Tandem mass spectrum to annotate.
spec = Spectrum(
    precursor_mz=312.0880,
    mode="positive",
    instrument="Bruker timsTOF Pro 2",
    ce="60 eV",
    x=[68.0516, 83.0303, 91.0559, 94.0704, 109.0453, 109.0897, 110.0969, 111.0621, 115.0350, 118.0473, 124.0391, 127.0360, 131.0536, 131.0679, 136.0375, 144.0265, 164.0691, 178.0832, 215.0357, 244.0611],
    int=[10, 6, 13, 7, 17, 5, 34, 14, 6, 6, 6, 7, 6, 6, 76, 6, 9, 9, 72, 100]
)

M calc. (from [M+H]+): 312.0880 - 1.0073 = 311.0807 Da
Candidates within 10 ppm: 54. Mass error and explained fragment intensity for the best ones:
C12H16F3NO3S +1.4 ppm, 100%
C15H15F2NO2S +5.0 ppm, 100%
C10H13F4N5S -6.6 ppm, 98%
Candidates C12H16F3NO3S and C15H15F2NO2S explain the spectrum equally; C12H16F3NO3S is correct (+1.4 ppm, RDBE 4).
Interpreting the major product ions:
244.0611 C8H13F3NO2S+, loss of C4H4O
215.0357 C7H10F3O2S+, loss of C5H7NO
136.0375 C5H5F3N+, loss of C7H12O3S
110.0969 C7H12N+, loss of C5H5F3O3S
68.0516 C4H6N+, loss of C8H11F3O3S
Match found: C12H16F3NO3S / C1CC1C(=O)N1CC2C(C(F)(F)F)(CCCS2(=O)=O)C1
